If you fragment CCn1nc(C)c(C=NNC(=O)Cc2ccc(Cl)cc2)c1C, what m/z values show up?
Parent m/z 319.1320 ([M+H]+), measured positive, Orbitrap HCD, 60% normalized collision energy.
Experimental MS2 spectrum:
(122.0710,100) <C6H8N3+> | (150.1025,40) <C8H12N3+> | (125.1071,34) <C7H13N2+> | (42.0337,29) <C2H4N+> | (125.0151,28) <C7H6Cl+> | (97.0757,17) <C5H9N2+> | (70.0648,13) | (81.0444,7)
